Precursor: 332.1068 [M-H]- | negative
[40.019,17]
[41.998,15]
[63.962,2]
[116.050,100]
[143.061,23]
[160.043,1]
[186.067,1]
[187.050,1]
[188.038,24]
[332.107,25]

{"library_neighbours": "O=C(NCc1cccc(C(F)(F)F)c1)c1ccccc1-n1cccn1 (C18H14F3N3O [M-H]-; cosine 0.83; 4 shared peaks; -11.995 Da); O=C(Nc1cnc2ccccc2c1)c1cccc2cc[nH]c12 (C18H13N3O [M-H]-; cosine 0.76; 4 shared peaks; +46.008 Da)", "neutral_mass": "333.1147", "formula": "C16H19N3O3S", "precursor_ion": "C16H18N3O3S-", "smiles": "O=C(NCC1CCCS(=O)(=O)C1)c1ccnn1-c1ccccc1", "instrument": "Orbitrap ID-X, MSn scans merged into one pseudo-MS2", "collision_energy": "merged NCE 20/30/40/60"}
